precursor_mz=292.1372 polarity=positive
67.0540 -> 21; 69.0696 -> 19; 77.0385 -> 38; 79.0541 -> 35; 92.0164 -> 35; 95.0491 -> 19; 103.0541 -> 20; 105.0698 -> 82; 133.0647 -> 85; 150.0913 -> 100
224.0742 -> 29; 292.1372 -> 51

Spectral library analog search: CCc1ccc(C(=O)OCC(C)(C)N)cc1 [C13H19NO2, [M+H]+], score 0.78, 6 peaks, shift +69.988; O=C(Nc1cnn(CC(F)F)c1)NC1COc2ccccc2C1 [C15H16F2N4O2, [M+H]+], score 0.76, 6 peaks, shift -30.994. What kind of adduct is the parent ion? [M+H-H2O]+. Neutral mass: 309.1399. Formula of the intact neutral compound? C16H23NO3S. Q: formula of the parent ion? C16H22NO2S+. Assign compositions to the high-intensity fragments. 150.0913 C9H12NO+, 133.0647 C9H9O+, 105.0698 C8H9+. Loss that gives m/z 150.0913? C7H10OS. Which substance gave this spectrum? 2-(cyclopentylsulfanyl)-N-[(4-hydroxy-4,5,6,7-tetrahydro-1-benzofuran-4-yl)methyl]acetamide. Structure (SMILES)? O=C(CSC1CCCC1)NCC1(O)CCCc2occc21. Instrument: Orbitrap ID-X, MSn scans merged into one pseudo-MS2. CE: merged NCE 20/30/40/60.
